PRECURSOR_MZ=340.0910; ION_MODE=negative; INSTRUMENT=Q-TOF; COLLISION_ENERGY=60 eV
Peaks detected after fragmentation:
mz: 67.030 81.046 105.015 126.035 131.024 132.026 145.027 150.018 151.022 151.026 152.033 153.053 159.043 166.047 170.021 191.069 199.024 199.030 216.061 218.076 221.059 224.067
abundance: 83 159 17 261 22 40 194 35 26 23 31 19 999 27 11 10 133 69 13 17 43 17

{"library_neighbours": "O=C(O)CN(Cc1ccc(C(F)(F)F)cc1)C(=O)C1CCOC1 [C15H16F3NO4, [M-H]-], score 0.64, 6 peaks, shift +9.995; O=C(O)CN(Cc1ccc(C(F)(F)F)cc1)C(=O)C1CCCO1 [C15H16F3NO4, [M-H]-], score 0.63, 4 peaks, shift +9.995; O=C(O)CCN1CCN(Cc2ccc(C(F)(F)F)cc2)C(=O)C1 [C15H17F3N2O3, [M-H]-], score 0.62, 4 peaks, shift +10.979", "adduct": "[M-H]-", "neutral_mass": "341.0987", "candidate_formulas": "C15H14F3N3O3 (-1.3 ppm), C10H21Cl2N7S (+7.8 ppm), C7H19ClF3N7OS (-8.7 ppm), C16H12F5N3 (+9.2 ppm); 82 CHNOPSFCl formulas within 10 ppm", "formula": "C15H14F3N3O3", "fragments": "159.043 C8H6F3-, 145.027 C7H4F3-, 126.035 C9H4N-, 81.046 C4H5N2-, 67.030 C3H3N2-", "groups": "carboxylic acid; amide; benzene ring; pyrazole; trifluoromethyl", "smiles": "CN(Cc1cccc(C(F)(F)F)c1)C(=O)c1c(C(=O)O)cnn1C"}
